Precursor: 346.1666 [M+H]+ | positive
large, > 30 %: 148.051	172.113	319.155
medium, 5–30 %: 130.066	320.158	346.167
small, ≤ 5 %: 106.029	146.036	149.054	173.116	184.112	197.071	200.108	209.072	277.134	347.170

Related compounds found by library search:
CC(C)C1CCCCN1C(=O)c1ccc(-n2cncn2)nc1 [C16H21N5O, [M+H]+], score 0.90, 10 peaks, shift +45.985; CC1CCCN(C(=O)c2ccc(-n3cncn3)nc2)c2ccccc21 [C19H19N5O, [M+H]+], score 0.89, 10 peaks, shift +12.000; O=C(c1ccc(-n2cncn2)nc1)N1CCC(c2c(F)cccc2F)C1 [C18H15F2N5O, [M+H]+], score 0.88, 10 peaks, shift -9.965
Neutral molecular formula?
C20H19N5O
double_bond_equivalents:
14
Structure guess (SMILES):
O=C(c1ccc(-n2cncn2)nc1)N1CC2(CCCC2)c2ccccc21
Which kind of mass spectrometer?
Bruker timsTOF Pro 2
CE:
40 eV
CCS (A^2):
195.4
